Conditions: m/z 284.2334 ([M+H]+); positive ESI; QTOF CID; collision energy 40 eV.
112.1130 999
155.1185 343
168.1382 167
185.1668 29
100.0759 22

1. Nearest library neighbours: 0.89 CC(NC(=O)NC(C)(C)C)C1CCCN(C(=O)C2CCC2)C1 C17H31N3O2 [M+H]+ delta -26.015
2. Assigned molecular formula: C15H29N3O2
3. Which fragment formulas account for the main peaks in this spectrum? 168.1382 C10H18NO+; 155.1185 C8H15N2O+; 112.1130 C7H14N+
4. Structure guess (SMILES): CCC(=O)N1CCCC(C(C)NC(=O)NC(C)(C)C)C1
5. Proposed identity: 3-tert-butyl-1-[1-(1-propanoylpiperidin-3-yl)ethyl]urea
